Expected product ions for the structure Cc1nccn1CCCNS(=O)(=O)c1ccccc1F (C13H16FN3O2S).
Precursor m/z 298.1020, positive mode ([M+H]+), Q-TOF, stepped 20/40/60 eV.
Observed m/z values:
mz <- c(75.0232, 81.0450, 82.0529, 83.0608, 95.0295, 96.0682, 111.0245, 123.0357, 158.9917, 188.0181, 216.0491, 298.1026)
height <- c(9, 4, 7, 20, 51, 3, 5, 6, 49, 12, 5, 100)
assignment <- c("C6H3+", "C4H5N2+", "C4H6N2+", "C4H7N2+", "C6H4F+", "C5H8N2+", NA, NA, "C6H4FO2S+", "C7H7FNO2S+", "C9H11FNO2S+", "C13H17FN3O2S+")
CCS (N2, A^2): 161.1
